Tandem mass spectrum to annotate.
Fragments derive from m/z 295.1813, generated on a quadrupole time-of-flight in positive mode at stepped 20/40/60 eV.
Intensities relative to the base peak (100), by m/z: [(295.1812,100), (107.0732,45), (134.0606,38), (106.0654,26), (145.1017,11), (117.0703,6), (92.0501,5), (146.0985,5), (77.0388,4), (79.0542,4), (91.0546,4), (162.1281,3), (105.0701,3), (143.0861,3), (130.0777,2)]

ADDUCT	[M+H]+
NEUTRAL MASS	294.1732
PRECURSOR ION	C19H23N2O+
DIAGNOSTIC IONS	91.0546 = benzyl/tropylium; 77.0388 = phenyl
FORMULA	C19H22N2O
RDBE	10
SMILES	Cc1ccc(CC(=O)N2CCc3ccccc3C2(C)C)cn1
